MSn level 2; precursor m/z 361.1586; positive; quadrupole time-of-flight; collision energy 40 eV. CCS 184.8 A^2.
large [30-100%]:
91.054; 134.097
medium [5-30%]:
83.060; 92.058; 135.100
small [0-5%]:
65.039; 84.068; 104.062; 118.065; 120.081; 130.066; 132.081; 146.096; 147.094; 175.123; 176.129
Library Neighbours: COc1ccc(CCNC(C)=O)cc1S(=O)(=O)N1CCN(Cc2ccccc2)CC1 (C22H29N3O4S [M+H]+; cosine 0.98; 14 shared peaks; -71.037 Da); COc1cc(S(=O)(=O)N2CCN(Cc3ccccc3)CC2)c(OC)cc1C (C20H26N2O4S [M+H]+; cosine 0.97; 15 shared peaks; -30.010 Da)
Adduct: [M+H]+
Neutral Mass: 360.1508
Candidate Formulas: C19H24N2O3S (+1.6 ppm), C10H25ClN6O6 (-3.0 ppm), C16H28ClF3OS (+3.3 ppm), C12H18F6N6 (+4.5 ppm), C17H21FN6S (-5.3 ppm); 87 CHNOPSFCl formulas within 10 ppm
Formula: C19H24N2O3S
Fragments: 134.097 C9H12N+; 91.054 C7H7+; 83.060 C4H7N2+
Rdbe: 9
Smiles: COc1ccc(C)cc1S(=O)(=O)N1CCN(Cc2ccccc2)CC1
